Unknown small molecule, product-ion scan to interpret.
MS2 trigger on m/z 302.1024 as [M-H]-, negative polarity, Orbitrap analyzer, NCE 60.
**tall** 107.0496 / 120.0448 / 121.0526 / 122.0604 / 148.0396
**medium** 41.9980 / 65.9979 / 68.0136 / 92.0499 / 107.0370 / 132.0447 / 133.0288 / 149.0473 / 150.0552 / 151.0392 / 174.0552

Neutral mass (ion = [M-H]-): 302.1024 + 1.0073 = 303.1097 Da.
18 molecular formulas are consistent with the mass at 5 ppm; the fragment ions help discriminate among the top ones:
C10H18N5O4P +0.1 ppm, 100%
C9H14FN7O4 +1.8 ppm, 100%
C16H17NO5 -3.3 ppm, 100%
Coverage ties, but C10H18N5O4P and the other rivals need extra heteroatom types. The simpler C16H17NO5 is right (-3.3 ppm; RDBE 9).
Sub-formulas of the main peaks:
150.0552 C8H8NO2-, loss of C8H8O3
148.0396 C8H6NO2-, loss of C8H10O3
133.0288 C8H5O2-, loss of C8H11NO3
122.0604 C7H8NO-, loss of C9H8O4
121.0526 C7H7NO-, loss of C9H9O4
120.0448 C7H6NO-, loss of C9H10O4
107.0496 C7H7O-, loss of C9H9NO4
Rough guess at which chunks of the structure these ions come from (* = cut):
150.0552 *Nc1cc2c(cc1C)OCO2
148.0396 *Nc1cc2c(cc1C)OCO2
133.0288 *c1cc2c(cc1C)OCO2
122.0604 *NC(=O)C1CC=CCC1*
Note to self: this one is Cc1cc2c(cc1NC(=O)C1CC=CCC1C(=O)O)OCO2, C16H17NO5.
